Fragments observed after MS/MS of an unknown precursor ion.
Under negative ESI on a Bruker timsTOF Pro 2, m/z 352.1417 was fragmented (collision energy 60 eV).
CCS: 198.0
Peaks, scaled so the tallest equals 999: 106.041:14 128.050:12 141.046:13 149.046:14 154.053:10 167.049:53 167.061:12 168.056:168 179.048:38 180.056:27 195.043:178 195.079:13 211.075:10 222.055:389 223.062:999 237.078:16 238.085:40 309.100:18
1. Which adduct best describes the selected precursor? [M-H]-
2. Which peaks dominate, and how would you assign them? 223.062 C12H7N4O-
3. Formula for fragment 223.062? C12H7N4O-
4. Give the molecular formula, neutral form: C18H19N5O3
5. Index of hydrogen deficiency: 12
6. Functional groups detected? amide, aniline nitrogen, benzene ring, morpholine, pyrimidine
7. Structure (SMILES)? Cc1noc2ncnc(Nc3ccc(CC(=O)N4CCOCC4)cc3)c12
